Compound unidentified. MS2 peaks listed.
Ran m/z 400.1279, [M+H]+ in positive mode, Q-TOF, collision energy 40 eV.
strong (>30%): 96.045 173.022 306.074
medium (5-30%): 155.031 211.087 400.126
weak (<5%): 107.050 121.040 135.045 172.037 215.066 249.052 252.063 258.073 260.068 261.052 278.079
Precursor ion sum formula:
C21H17F3N3O2+
Fragment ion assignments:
306.074 C16H11F3NO2+; 211.087 C13H11N2O+; 173.022 C8H4F3O+
What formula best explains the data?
C21H16F3N3O2
Double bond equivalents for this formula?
14
Which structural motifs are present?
amide, benzene ring, pyridine, trifluoromethyl
Candidate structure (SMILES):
O=C(NCc1cccc(C(=O)Nc2ccncc2)c1)c1cccc(C(F)(F)F)c1
